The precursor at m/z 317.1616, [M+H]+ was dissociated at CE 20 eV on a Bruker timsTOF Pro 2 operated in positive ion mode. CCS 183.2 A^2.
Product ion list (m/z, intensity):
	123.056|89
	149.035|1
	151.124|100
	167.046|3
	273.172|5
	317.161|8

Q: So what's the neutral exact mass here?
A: 316.1535
Q: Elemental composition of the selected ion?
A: C16H21N4O3+
Q: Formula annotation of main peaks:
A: 273.172 C15H21N4O+; 151.124 C9H15N2+; 123.056 C6H7N2O+
Q: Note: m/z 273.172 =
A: C15H21N4O+
Q: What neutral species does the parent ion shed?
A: CO2 (carbon dioxide) to 273.172
Q: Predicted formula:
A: C16H20N4O3
Q: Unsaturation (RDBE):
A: 9
Q: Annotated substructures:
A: carboxylic acid, amide, pyridine, pyrazole
Q: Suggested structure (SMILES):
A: CCC(NC(=O)c1cc(C(=O)O)ccn1)c1c(C)nn(C)c1C
Q: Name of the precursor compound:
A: 2-{[1-(1,3,5-trimethyl-1H-pyrazol-4-yl)propyl]carbamoyl}pyridine-4-carboxylic acid
